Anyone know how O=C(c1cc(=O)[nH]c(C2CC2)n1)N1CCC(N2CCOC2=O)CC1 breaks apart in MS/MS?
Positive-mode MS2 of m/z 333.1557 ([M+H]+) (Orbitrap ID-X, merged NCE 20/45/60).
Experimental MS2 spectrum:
42.0337:3[C2H4N+] 67.0540:7[C5H7+] 68.0129:6[C3H2NO+] 68.0492:100[C4H6N+] 82.0649:4[C5H8N+] 84.0805:7[C5H10N+] 125.0343:3[C5H5N2O2+] 126.0548:3[C6H8NO2+] 135.0551:27[C7H7N2O+] 137.0344:4[C6H5N2O2+] 153.0657:4[C7H9N2O2+] 153.1021:4[C8H13N2O+] 171.1128:3[C8H15N2O2+] 179.0815:7[C9H11N2O2+] 181.0608:14[C8H9N2O3+] 192.0767:24[C9H10N3O2+] 246.1237:22[C13H16N3O2+] 333.1554:67[C16H21N4O4+]
